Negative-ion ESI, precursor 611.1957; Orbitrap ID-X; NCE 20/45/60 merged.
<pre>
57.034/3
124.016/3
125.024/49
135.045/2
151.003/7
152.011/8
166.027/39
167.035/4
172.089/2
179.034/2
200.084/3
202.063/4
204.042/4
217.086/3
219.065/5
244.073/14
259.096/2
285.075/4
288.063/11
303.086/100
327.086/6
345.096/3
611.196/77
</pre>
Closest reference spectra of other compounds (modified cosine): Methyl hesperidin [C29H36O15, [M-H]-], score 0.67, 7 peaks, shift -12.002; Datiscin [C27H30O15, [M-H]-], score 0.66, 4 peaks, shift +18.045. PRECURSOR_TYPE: [M-H]-. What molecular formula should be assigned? C28H36O15. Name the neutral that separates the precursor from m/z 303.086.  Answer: C12H20O9. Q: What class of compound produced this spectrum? Phenylpropanoids and polyketides > Flavonoids > Flavonoid glycosides. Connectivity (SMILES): COc1ccc(CCC(=O)c2c(O)cc(OC3OC(CO)C(O)C(O)C3OC3OC(C)C(O)C(O)C3O)cc2O)cc1O. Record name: neohesperidin dihydrochalcone. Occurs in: Vicia faba, Citrus reticulata, Citrus deliciosa.
